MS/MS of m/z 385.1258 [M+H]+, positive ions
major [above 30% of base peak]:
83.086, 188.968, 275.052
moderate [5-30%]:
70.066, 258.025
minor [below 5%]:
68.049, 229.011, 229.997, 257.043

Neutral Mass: 384.1177
Formula: C17H24N2O4S2
Fragments: 275.052 C10H15N2O3S2+; 258.025 C10H12NO3S2+; 188.968 C6H5O3S2+; 83.086 C6H11+; 70.066 C4H8N+
Diagnostic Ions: 70.066 = pyrrolinium (proline/pyrrolidine immonium)
Smiles: c1sc(S(C)(=O)=O)cc1C(=O)NC1CCN(C(=O)C2CCCCC2)C1
Instrument: Bruker timsTOF Pro 2
Collision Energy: 40 eV
Ccs: 199.5
